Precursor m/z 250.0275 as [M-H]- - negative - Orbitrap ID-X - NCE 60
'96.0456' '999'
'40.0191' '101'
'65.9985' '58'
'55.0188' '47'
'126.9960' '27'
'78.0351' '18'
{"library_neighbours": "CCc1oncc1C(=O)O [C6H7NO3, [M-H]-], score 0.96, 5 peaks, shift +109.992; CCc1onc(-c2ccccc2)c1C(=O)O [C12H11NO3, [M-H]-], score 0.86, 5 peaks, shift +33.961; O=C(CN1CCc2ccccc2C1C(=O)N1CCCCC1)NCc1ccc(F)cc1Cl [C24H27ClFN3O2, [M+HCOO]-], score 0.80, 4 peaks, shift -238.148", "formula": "C12H10ClNO3", "groups": "carboxylic acid, benzene ring, aryl chloride", "smiles": "n1oc(CC)c(C(=O)O)c1-c1ccccc1Cl"}
